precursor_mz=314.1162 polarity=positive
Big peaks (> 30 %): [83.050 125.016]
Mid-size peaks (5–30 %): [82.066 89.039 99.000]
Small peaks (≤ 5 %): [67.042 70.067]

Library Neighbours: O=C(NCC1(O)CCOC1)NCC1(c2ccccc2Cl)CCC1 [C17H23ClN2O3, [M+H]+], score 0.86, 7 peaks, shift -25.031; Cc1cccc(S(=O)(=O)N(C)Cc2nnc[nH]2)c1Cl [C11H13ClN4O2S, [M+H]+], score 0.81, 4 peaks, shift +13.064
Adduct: [M+H]+
Candidate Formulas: C15H20ClNO4 (+2.7 ppm), C21H15NO2 (-4.3 ppm), C13H16FN3O5 (+4.9 ppm), C16H21ClFNS (+7.0 ppm); 44 CHNOPSFCl formulas within 10 ppm
Formula: C15H20ClNO4
Diagnostic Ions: 125.016 = chlorobenzyl
Smiles: O=C(Cc1ccc(Cl)cc1)NCC1(OCCO)CCOC1
Instrument: Bruker timsTOF Pro 2
Collision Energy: 60 eV
Ccs: 171.5
